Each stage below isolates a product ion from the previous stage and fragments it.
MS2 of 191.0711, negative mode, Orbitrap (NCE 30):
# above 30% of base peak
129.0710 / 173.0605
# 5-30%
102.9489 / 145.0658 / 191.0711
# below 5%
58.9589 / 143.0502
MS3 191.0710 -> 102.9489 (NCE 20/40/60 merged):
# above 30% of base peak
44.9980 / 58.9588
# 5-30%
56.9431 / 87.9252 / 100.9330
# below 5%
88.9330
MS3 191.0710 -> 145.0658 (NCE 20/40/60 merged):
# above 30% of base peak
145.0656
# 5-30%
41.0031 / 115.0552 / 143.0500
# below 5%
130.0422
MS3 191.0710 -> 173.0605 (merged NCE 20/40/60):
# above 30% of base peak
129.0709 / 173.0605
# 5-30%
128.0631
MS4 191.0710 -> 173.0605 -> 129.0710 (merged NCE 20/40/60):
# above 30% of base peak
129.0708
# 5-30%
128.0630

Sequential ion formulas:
C11H11O3- -(CH2O2)-> C10H9O-
C11H11O3- -(H2O)-> C11H9O2- -(CO2)-> C10H9-
- What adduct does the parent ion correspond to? [M-H]-
- Molecular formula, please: C11H12O3
- Resolved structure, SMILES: c12ccccc1CCC(O)(C(=O)O)C2
